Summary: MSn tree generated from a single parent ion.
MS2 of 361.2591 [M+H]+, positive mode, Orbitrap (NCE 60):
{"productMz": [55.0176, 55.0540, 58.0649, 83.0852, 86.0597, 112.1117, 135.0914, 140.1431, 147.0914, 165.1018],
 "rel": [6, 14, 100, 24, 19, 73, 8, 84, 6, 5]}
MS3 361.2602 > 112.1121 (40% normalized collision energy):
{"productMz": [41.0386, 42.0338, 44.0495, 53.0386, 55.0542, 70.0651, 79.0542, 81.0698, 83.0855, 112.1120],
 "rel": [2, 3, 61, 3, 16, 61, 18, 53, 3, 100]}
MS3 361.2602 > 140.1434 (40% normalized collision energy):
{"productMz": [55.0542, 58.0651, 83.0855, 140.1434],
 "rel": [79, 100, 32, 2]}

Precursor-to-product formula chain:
C20H33N4O2+ -(C13H19N3O2)-> C7H14N+
C20H33N4O2+ -(C11H15N3O2)-> C9H18N+
Formula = C20H32N4O2
Smiles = CC(C(=O)N(C)C1CCCCC1)n1cnc2c1CCNC21CCOCC1
